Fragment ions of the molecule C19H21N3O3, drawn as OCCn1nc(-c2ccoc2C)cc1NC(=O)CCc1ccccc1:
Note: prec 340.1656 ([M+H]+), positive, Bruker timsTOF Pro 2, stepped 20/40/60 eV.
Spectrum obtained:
over 30% at m/z 91.055 / 208.109 / 340.166 / 177.092 / 105.070.
5 to 30% at m/z 164.082 / 136.087 / 190.098.
